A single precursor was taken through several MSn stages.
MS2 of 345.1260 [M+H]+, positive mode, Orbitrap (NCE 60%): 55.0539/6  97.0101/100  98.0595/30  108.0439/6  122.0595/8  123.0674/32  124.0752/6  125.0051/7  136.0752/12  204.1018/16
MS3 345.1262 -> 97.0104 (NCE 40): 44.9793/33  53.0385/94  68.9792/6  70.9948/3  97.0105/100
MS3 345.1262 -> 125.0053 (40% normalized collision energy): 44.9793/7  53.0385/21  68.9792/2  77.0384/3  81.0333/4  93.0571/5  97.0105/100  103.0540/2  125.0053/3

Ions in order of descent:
C18H21N2O3S+ -(C13H16N2O3)-> C5H5S+
C18H21N2O3S+ -(C12H16N2O2)-> C6H5OS+
{"formula": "C18H20N2O3S", "smiles": "COc1ccc(N2CC(CNC(=O)Cc3cccs3)CC2=O)cc1"}
